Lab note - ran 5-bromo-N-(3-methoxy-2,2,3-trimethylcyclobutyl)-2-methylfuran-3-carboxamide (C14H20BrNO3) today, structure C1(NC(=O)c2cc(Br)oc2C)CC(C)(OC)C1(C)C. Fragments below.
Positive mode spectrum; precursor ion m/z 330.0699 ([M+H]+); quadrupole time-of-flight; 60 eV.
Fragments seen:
strong (>30%): 95.0867 93.0701 186.9396 91.0551 77.0393
medium (5-30%): 116.9341 79.0552 125.0480
